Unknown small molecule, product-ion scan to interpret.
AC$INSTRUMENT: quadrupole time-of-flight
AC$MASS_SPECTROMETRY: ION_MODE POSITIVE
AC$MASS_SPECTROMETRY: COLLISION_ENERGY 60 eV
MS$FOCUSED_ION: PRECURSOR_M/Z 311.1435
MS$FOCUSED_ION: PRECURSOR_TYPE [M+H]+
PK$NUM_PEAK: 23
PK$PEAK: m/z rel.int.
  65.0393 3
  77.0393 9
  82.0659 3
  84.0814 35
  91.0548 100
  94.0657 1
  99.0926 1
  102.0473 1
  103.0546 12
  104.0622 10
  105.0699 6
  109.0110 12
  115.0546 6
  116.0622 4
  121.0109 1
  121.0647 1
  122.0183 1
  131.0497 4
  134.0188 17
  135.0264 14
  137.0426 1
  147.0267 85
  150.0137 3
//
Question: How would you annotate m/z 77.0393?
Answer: C6H5+
Question: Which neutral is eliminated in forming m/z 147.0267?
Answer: C6H16N2O3
Question: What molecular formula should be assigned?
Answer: C15H22N2O3S
Question: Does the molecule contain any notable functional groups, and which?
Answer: lactam; sulfonamide; benzene ring
Question: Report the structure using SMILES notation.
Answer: CC(C)c1ccccc1S(=O)(=O)NC1CCCCNC1=O
